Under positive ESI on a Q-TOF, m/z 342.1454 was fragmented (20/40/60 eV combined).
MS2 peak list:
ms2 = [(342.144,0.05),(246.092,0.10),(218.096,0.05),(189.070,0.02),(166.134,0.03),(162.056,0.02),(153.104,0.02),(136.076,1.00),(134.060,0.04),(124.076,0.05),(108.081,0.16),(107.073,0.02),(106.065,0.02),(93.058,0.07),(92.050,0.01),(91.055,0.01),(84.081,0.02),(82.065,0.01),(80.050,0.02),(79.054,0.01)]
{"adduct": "[M+H]+", "formula": "C18H19N3O4", "fragments": "136.076 C8H10NO+, 134.060 C8H8NO+, 124.076 C7H10NO+, 108.081 C7H10N+, 93.058 C6H7N+", "rdbe": "11", "smiles": "Cc1cc(C)c(CNC(=O)CN2C(=O)COc3ccccc32)c(=O)[nH]1", "name": "N-[(4,6-dimethyl-2-oxo-1,2-dihydropyridin-3-yl)methyl]-2-(3-oxo-3,4-dihydro-2H-1,4-benzoxazin-4-yl)acetamide"}
